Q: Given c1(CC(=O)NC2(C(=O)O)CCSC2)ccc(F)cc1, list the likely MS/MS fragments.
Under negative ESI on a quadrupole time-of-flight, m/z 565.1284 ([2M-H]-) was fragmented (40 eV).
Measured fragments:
mass  Relative intensity
102.038  0.03
109.045  0.03
146.028  0.41
192.083  1.00
282.061  0.37
Collision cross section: 242.2
